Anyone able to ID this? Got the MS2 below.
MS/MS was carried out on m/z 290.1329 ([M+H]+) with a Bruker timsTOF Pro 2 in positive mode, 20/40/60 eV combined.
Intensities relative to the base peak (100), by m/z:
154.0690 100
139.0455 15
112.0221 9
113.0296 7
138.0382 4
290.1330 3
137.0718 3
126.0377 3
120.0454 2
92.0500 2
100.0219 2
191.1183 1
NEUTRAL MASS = 289.1249
FRAGMENTS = 154.0690 C8H12NS+, 139.0455 C7H9NS+, 138.0382 C7H8NS+
FORMULA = C15H19N3OS
RDBE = 8
SMILES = CCC(C)(NC(=O)c1ccc(C)nc1)c1nc(C)cs1
